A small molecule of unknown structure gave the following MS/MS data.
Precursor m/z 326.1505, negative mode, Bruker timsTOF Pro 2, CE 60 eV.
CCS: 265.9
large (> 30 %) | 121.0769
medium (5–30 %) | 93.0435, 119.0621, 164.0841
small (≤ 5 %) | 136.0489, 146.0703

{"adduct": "[M-H]-", "formula": "C18H21N3O3", "smiles": "C(=O)(NCC(C)(C(=O)O)c1ccccc1)c1cnn2c1CCCC2"}
